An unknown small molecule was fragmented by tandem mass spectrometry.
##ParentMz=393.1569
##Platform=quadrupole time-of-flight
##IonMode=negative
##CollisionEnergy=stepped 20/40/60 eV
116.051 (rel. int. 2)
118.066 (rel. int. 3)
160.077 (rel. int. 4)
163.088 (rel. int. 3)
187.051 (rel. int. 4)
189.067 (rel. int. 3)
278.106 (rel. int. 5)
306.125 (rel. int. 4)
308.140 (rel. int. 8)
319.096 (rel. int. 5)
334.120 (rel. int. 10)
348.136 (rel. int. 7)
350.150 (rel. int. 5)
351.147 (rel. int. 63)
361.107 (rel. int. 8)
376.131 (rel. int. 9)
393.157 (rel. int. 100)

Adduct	[M-H]-
Fragments	376.131 C21H18N3O4-; 351.147 C19H19N4O3-; 334.120 C19H16N3O3-
Formula	C21H22N4O4
Rdbe	13
Groups	amide; benzene ring
Smiles	C1Cc2cc(C(=O)Nc3cccc(C(=O)N(C)CC(N)=O)c3)ccc2N1C(C)=O
